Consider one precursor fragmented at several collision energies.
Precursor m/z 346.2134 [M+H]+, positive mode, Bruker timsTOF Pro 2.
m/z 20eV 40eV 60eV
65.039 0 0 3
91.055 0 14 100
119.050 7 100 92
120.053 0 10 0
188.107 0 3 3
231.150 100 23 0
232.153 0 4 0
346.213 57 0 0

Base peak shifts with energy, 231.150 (C14H19N2O+) first, then 91.055 (C7H7+) at the top of the ramp.
FRAGMENTS	231.150 C14H19N2O+; 119.050 C8H7O+; 91.055 C7H7+
FORMULA	C19H27N3O3
NAME	2-[4-(2-methylbenzoyl)piperazin-1-yl]-1-(morpholin-4-yl)propan-1-one
SMILES	Cc1ccccc1C(=O)N1CCN(C(C)C(=O)N2CCOCC2)CC1
